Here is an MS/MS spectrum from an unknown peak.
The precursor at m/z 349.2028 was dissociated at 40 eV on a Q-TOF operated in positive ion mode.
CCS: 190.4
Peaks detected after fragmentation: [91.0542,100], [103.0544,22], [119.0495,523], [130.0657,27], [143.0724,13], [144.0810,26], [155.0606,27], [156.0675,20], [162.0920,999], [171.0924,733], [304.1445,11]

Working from [M+H]+: M = 349.2028 - 1.0073 = 348.1955 Da.
We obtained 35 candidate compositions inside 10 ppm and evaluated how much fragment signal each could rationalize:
C21H24N4O +1.5 ppm, 99%
C18H25FN4O2 -1.8 ppm, 98%
C19H29N2O2P -3.3 ppm, 98%
Formula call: C21H24N4O | +1.5 ppm | RDBE 12
The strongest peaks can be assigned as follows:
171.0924 C11H11N2+, loss of C10H14N2O
162.0920 C10H12NO+, loss of C11H13N3
119.0495 C8H7O+, loss of C13H18N4
91.0542 C7H7+, loss of C14H18N4O; benzyl/tropylium
The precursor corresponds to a C21H24N4O species with structure CN(C)Cc1ccccc1C(=O)NCc1cccc(-c2cnn(C)c2)c1.
